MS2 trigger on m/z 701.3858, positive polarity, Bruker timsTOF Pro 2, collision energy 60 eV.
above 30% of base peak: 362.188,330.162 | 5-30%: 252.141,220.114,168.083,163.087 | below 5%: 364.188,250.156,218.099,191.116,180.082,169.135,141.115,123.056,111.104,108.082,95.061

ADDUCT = [2M+Na]+
FORMULA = C17H29N3O2S
GROUPS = amide; urea; thioether
SMILES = CSC1CCCC(NC(=O)N2CCCN(C(=O)C3CC3)CC2)C1
